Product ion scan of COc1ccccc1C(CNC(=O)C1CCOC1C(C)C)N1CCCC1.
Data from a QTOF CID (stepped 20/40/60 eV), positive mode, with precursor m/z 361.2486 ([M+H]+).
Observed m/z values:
strong (over 30%): [150.091,290.176,361.249]
medium (5 to 30%): [69.034,91.055,95.086,113.096,118.065,121.065,178.086]
weak (up to 5%): [72.081,93.070,103.055,105.070,123.081,133.060,141.091,176.071,261.149]
Ion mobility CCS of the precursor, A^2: 190.8
